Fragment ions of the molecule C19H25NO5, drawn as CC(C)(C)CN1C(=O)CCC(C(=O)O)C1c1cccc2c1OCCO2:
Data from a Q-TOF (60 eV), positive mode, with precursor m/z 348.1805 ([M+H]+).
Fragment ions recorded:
103.055 35 C8H7+
115.055 27 C9H7+
117.071 15 C9H9+
127.055 21 C10H7+
131.050 20 C9H7O+
145.029 14 C9H5O2+
147.044 16 C9H7O2+
149.061 17 C9H9O2+
161.024 24 C9H5O3+
173.060 26 C11H9O2+
175.076 29 C11H11O2+
201.055 100 C12H9O3+
Collision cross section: 179.4
